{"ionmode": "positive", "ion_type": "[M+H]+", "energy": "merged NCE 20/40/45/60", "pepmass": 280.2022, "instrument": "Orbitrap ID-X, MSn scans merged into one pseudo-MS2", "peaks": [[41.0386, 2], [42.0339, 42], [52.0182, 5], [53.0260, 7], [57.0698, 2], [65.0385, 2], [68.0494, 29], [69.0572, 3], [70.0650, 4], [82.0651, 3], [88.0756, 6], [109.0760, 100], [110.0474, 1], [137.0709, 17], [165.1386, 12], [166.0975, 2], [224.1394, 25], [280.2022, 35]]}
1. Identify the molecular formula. C15H25N3O2
2. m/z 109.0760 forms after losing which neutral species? C9H17NO2
3. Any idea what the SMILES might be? Cc1nn(CC(C)C)c(C)c1CC(=O)N1CC(C)(O)C1
